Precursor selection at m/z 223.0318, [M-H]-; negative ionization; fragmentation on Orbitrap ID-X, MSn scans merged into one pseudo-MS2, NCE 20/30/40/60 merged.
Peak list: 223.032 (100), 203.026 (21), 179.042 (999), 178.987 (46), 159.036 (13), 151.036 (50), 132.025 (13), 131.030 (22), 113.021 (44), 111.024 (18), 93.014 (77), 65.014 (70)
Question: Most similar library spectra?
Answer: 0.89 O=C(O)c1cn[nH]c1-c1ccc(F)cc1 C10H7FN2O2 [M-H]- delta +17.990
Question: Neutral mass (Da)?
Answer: 224.0397
Question: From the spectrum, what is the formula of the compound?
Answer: C10H6F2N2O2
Question: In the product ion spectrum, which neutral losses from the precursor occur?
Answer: CO2 (carbon dioxide) to 179.042
Question: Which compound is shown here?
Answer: 3-(2,6-difluorophenyl)-1H-pyrazole-4-carboxylic acid
Question: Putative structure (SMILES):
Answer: O=C(O)c1cn[nH]c1-c1c(F)cccc1F
